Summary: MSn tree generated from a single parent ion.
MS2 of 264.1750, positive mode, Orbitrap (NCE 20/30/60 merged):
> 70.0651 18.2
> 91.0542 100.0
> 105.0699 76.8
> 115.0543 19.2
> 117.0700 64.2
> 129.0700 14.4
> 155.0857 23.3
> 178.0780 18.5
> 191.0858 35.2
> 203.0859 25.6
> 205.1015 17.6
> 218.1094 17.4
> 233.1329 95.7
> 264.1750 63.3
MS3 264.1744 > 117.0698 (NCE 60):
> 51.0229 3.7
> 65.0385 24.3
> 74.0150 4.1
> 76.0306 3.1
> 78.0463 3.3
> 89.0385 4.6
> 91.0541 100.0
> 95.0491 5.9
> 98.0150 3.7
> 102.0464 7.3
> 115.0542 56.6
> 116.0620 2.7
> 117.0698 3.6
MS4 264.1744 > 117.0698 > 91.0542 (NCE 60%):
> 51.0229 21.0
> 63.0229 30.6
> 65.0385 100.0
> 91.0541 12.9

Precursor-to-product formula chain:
C19H22N+ -(C10H13N)-> C9H9+ -(C2H2)-> C7H7+
- Adduct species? [M+H]+
- Deduce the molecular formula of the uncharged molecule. C19H21N
- Structural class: Dibenzocycloheptenes
- Inferred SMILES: CNCCC=C1c2ccccc2CCc2ccccc21
- What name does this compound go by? nortriptyline
